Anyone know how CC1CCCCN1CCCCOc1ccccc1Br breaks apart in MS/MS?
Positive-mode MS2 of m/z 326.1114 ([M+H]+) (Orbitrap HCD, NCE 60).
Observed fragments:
>30%	112.1117 [C7H14N+], 55.0540 [C4H7+], 184.9596 [C7H6BrO+], 140.1431 [C9H18N+], 156.9645 [C6H6Br+], 84.0804 [C5H10N+], 133.0645 [C9H9O+], 78.0461 [C6H6+], 148.0880 [C10H12O+]
5-30%	44.0493 [C2H6N+], 95.0488 [C6H7O+], 106.0409 [C7H6O+], 98.0960 [C6H12N+], 100.1117 [C6H14N+], 126.1275 [C8H16N+], 154.1588 [C10H20N+]
